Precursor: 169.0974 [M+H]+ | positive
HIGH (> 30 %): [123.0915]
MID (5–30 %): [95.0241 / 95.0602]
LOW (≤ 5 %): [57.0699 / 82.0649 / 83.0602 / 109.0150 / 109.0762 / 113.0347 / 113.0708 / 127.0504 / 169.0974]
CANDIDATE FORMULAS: C8H12N2O2 (+1.5 ppm)
FORMULA: C8H12N2O2
RDBE: 4
NAME: 2-(5-methyl-1H-pyrazol-1-yl)butanoic acid
SMILES: CCC(C(=O)O)n1nccc1C
INSTRUMENT: Orbitrap ID-X
COLLISION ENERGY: 30% (normalized)
